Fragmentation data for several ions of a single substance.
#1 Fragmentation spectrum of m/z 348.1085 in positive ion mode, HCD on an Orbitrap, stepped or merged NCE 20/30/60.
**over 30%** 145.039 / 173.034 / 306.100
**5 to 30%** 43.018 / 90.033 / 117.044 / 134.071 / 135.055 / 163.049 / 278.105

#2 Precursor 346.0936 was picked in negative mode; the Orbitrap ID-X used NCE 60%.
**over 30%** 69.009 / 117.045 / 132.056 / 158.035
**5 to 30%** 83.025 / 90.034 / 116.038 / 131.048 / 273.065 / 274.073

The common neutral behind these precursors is 347.1012 from 348.1085 as [M+H]+, 347.1009 from 346.0936 as [M-H]-.
FORMULA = C18H13N5O3
FRAGMENTS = from the [M+H]+ precursor, 173.034 C9H5N2O2+, 145.039 C8H5N2O+, 134.071 C7H8N3+, 117.044 C7H5N2+, 90.033 C6H4N+
SMILES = o1nc(-c2cccc(NC(=O)c3ccc(-c4ncon4)cc3)c2)nc1C
